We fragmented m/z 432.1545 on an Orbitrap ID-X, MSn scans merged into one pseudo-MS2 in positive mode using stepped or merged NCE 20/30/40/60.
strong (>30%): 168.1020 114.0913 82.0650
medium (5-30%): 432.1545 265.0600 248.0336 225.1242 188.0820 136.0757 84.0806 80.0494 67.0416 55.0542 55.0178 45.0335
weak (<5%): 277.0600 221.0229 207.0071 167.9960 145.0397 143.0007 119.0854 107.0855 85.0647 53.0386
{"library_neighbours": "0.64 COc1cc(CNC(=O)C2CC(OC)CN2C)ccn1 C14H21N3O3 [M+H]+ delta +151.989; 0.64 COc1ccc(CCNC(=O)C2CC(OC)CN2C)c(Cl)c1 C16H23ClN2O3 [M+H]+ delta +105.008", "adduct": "[M+H]+", "neutral_mass": "431.1473", "formula": "C19H22ClN7O3", "fragments": "168.1020 C9H14NO2+; 136.0757 C8H10NO+; 114.0913 C6H12NO+; 82.0650 C5H8N+; 55.0178 C3H3O+", "rdbe": "12", "smiles": "C=CC(=O)N1CC(COc2nc(Nc3cnn(C)c3)nc3[nH]cc(Cl)c23)C(OC)C1"}
